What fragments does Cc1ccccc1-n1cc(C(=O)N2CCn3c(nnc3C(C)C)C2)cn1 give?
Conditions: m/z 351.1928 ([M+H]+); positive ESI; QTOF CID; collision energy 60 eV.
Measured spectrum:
<peaks>
77.0388,7 (C6H5+)
91.0543,32 (C7H7+)
103.0544,16
116.0496,10
118.0654,14
128.0622,5
129.0618,5
130.0655,53
133.0764,4 (C8H9N2+)
140.0499,6 (C10H6N+)
142.0530,26 (C9H6N2+)
155.0613,5 (C10H7N2+)
156.0687,12 (C10H8N2+)
157.0764,20 (C10H9N2+)
158.0604,14
159.0558,13
170.0480,5
183.0564,6 (C11H7N2O+)
184.0631,6
185.0717,100 (C11H9N2O+)
</peaks>
